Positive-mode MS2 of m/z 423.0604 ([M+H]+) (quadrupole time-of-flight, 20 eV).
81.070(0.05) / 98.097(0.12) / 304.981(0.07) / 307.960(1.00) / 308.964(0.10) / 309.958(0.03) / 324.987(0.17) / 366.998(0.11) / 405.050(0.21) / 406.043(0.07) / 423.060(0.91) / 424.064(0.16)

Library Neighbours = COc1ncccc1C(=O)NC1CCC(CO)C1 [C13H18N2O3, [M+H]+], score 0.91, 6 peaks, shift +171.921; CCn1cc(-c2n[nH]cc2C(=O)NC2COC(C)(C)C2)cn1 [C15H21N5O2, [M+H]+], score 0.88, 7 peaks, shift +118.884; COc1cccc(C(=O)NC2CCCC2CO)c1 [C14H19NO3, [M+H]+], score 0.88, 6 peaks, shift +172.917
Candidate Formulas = C20H14F3O5P (+0.1 ppm), C16H15Cl2F3N4O2 (+1.7 ppm), C14H20Cl2F3N2O3P (-2.2 ppm), C16H8FN10O2P (-5.2 ppm), C11H18ClF3N6O2S2 (-10.0 ppm); 316 CHNOPSFCl formulas within 10 ppm
Formula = C16H15Cl2F3N4O2
Neutral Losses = H2O (water) to 405.050
Rdbe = 9
Groups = amide, alcohol, pyridine, pyrazole, trifluoromethyl, aryl chloride
Smiles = CC=CCC(CO)NC(=O)c1cnn(-c2ncc(Cl)cc2Cl)c1C(F)(F)F
